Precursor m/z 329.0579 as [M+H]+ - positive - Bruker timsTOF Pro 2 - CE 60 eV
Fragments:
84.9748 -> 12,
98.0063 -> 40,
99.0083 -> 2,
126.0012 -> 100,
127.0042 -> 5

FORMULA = C14H11F3N2O2S
PRECURSOR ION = C14H12F3N2O2S+
SMILES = Cc1nc(C(=O)N2CCOc3ccc(C(F)(F)F)cc32)cs1
